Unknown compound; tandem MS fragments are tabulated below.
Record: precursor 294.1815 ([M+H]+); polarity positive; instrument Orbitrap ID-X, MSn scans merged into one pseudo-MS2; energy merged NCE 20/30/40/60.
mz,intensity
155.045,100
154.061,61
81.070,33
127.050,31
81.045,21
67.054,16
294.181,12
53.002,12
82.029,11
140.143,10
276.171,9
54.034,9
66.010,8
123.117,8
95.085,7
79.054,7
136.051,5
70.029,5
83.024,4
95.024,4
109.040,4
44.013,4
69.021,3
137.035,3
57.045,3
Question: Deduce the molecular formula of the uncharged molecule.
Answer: C15H23N3O3
Question: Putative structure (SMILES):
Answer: C(O)CC(NC(=O)c1ccc(OC)nn1)C1CCCCC1
